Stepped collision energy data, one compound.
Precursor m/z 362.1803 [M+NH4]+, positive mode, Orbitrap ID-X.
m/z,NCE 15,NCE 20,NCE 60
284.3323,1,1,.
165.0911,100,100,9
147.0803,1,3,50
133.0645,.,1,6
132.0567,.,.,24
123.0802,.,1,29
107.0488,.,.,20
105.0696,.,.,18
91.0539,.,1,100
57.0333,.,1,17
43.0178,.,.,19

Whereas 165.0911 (C10H13O2+) is the most intense fragment under gentle conditions, 91.0539 (C7H7+) prevails under harsh ones.
1. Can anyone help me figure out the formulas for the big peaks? 165.0911 C10H13O2+; 147.0803 C10H11O+; 132.0567 C9H8O+; 123.0802 C8H11O+; 107.0488 C7H7O+; 105.0696 C8H9+; 91.0539 C7H7+; 57.0333 C3H5O+
2. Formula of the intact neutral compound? C16H24O8
3. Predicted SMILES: C1(O)C(CO)OC(OC(c2ccc(OC)cc2)C(C)O)C(O)C1O
